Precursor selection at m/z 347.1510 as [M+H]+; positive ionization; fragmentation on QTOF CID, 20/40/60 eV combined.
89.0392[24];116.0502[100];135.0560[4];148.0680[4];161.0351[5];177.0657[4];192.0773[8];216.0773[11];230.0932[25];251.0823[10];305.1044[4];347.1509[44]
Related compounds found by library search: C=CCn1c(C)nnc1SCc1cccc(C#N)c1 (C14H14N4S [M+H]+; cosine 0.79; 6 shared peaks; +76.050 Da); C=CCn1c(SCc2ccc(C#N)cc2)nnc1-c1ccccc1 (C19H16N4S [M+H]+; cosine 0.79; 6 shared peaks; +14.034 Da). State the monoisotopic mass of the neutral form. 346.1430. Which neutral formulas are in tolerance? C16H27Cl2F3 (-1.4 ppm), C20H18N4O2 (+2.2 ppm), C11H25Cl2FN6O (-4.0 ppm), C19H22O6 (+6.0 ppm); 73 CHNOPSFCl formulas within 10 ppm. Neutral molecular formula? C20H18N4O2. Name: N-[(4-cyanophenyl)methyl]-3,6-dimethyl-N-(prop-2-en-1-yl)-[1,2]oxazolo[5,4-b]pyridine-4-carboxamide. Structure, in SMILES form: C=CCN(Cc1ccc(C#N)cc1)C(=O)c1cc(C)nc2onc(C)c12.
